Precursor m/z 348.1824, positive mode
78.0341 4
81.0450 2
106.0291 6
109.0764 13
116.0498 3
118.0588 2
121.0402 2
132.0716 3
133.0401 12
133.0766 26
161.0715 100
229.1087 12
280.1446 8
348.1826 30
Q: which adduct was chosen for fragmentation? [M+H]+. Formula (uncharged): C20H21N5O. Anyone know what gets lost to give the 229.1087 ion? C8H9N. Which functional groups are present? amide; benzene ring; pyridine; pyrazole. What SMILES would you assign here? O=C(c1cccnc1NCCCn1cccn1)N1CCc2ccccc21. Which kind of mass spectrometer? Bruker timsTOF Pro 2. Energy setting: 20/40/60 eV combined. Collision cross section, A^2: 185.2.
